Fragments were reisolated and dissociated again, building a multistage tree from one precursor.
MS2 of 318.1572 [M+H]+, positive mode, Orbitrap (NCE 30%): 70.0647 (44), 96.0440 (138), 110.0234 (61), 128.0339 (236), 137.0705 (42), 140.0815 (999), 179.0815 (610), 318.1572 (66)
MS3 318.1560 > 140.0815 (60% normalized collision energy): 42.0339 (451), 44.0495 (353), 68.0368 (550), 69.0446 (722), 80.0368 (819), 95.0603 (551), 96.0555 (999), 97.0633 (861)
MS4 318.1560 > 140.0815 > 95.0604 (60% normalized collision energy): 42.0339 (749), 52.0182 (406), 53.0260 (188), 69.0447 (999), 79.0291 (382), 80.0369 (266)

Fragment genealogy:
C15H20N5O3+ -(C9H10N2O2)-> C6H10N3O+ -(CH3NO)-> C5H7N2+
Formula: C15H19N5O3. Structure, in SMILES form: Cc1cc(C(=O)N2CCC(Oc3cncc(N(C)C)n3)C2)no1.
